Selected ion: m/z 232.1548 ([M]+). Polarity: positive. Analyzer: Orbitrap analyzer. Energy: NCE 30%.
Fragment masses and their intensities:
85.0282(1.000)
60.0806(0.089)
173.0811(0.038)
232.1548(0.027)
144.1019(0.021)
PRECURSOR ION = C11H22NO4+
FRAGMENTS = 173.0811 C8H13O4+, 85.0282 C4H5O2+, 60.0806 C3H10N+
NEUTRAL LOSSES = C3H9N (trimethylamine) to 173.0811
DIAGNOSTIC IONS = 85.0282 = acylcarnitine marker, 60.0806 = protonated trimethylamine
FORMULA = C11H22NO4+
CLASS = Lipids and lipid-like molecules > Fatty Acyls > Fatty acid esters
NP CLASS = Fatty acids; Fatty esters
GROUPS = carboxylic acid; ester; quaternary ammonium
SMILES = CCCC(=O)OC(CC(=O)O)C[N+](C)(C)C
NAME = O-Butanoylcarnitine
